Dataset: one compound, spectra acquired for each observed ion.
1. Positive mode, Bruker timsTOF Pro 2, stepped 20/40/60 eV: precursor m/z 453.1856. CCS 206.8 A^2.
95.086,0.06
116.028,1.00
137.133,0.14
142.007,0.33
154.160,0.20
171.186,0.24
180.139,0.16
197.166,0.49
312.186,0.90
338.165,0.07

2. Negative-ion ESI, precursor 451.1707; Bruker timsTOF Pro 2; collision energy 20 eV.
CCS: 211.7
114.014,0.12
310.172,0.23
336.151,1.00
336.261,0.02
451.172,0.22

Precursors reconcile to 452.1783 from 453.1856 as [M+H]+; 452.1780 from 451.1707 as [M-H]-.
1. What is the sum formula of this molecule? C18H28N8O2S2
2. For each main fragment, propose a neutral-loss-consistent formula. from the [M-H]- precursor, 336.151 C15H22N5O2S-; 310.172 C14H24N5OS-; 114.014 C3H4N3S-
3. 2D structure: Cc1nnc(NC(=O)NCC2(C)CC(NC(=O)Nc3nnc(C)s3)CC(C)(C)C2)s1
